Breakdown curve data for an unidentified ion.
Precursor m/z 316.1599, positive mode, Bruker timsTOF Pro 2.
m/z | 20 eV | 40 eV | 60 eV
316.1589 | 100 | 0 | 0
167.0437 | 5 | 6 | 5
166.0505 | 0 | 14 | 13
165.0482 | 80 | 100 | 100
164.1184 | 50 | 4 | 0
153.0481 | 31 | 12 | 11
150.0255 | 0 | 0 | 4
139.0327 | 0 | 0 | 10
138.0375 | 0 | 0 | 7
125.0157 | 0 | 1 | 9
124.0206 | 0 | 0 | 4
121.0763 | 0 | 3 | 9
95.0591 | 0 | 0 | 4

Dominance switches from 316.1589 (C16H22N5S+) to 165.0482 (C8H9N2S+) across the collision energy range.
Q: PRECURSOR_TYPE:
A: [M+H]+
Q: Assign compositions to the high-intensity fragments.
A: 165.0482 C8H9N2S+, 164.1184 C9H14N3+, 153.0481 C7H9N2S+, 139.0327 C6H7N2S+
Q: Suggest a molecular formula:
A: C16H21N5S
Q: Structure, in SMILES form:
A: Cc1cn2c(CNCC3CCc4nccn4C3)c(C)nc2s1
